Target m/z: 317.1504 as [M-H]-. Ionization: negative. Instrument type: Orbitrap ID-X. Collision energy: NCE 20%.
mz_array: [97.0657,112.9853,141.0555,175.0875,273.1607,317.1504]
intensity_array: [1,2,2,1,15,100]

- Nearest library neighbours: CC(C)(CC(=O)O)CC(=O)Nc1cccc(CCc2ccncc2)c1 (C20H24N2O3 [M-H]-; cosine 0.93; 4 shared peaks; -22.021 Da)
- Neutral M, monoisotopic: 318.1580
- Anyone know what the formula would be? C17H22N2O4
- Interpreted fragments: 273.1607 C16H21N2O2-
- Into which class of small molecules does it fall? Organoheterocyclic compounds > Indoles and derivatives
- Top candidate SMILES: CC(=O)N1CCc2cc(NC(=O)CC(C)(C)CC(=O)O)ccc21
